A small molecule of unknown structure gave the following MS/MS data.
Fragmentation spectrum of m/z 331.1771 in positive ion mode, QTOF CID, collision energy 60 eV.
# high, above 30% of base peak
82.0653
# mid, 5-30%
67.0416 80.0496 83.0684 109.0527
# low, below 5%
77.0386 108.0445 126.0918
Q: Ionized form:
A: [M+H]+
Q: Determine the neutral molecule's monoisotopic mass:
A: 330.1692
Q: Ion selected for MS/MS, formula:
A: C17H23N4O3+
Q: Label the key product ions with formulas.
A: 82.0653 C5H8N+; 80.0496 C5H6N+; 67.0416 C4H5N+
Q: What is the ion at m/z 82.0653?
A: C5H8N+
Q: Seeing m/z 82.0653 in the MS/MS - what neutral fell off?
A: C12H15N3O3
Q: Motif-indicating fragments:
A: 77.0386 = phenyl
Q: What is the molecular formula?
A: C17H22N4O3
Q: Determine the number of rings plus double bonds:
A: 9
Q: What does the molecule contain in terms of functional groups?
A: amide; secondary amine; benzene ring; pyrrolidine
Q: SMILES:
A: C1(CCC(=O)Nc2ccc(OCc3nc(C)no3)cc2)CCNC1
